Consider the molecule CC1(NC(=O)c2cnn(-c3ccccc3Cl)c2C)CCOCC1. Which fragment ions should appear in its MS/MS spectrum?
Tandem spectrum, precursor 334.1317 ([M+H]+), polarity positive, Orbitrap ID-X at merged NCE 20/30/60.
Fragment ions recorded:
150.010,7 152.026,19 156.068,6 184.063,8 193.053,11 219.032,100 236.059,63 334.132,8
